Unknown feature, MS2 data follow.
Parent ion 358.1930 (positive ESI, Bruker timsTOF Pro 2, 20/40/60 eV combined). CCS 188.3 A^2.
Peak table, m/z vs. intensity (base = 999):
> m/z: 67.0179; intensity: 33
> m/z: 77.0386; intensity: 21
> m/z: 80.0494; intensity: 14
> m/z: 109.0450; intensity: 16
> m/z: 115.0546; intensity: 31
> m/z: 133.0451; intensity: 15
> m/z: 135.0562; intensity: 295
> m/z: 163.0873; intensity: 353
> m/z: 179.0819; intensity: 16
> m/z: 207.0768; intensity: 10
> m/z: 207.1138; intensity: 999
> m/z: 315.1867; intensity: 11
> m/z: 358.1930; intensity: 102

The [M+H]+ assignment implies a neutral mass of 358.1930 - 1.0073 = 357.1857 Da.
46 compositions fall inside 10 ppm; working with C20H24FN3O2 (+1.3 ppm; RDBE 10).
Given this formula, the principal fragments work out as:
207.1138 C11H15N2O2+, loss of C9H10FN
115.0546 C9H7+, loss of C11H18FN3O2
67.0179 C4H3O+, loss of C16H22FN3O
The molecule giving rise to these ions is CCn1nc(C(=O)NC2(c3ccccc3F)CC2)c2c1C(C)OC(C)C2 (C20H24FN3O2).
